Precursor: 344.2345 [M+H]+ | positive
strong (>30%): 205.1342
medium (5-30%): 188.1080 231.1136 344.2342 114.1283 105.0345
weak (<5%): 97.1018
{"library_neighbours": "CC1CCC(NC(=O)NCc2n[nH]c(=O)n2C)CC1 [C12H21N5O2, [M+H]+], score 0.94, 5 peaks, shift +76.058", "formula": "C20H29N3O2", "diagnostic_ions": "105.0345 = benzoyl", "smiles": "CC1(CNC(=O)NC2CCN(C(=O)c3ccccc3)CC2)CCCC1", "instrument": "Bruker timsTOF Pro 2", "collision_energy": "20 eV", "ccs": "189.3"}
